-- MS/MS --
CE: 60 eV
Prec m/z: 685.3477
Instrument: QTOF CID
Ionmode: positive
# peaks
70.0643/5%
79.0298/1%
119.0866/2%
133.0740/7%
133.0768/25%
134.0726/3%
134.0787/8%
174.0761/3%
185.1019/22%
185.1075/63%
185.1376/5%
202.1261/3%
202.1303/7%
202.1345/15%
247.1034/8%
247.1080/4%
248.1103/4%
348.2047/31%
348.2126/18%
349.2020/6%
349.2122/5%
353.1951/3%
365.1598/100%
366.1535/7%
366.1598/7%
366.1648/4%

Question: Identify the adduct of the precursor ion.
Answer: [2M+H]+
Question: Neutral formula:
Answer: C18H22N4O3
Question: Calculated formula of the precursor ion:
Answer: C36H45N8O6+
Question: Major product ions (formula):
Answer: 202.1345 C12H16N3+; 133.0768 C8H9N2+; 70.0643 C4H8N+
Question: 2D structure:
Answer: O=C(CCCc1nc(-c2ccccc2)no1)NCC(=O)N1CCCC1
